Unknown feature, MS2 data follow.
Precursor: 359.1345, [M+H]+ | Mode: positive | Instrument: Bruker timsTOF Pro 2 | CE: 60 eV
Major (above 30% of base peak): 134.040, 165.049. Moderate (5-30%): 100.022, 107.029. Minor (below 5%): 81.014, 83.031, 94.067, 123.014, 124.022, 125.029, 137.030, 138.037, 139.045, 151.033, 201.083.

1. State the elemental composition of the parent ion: C18H20FN4OS+
2. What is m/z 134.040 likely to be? C8H5FN+
3. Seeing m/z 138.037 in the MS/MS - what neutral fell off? C11H12FN3O
4. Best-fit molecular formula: C18H19FN4OS
5. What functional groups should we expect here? amide; tertiary amine; nitrile; benzene ring; pyrrolidine; thiazole; aryl fluoride
6. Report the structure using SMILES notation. N(C(C)=O)C1(c2nc(C)cs2)CCN(Cc2cc(C#N)ccc2F)C1
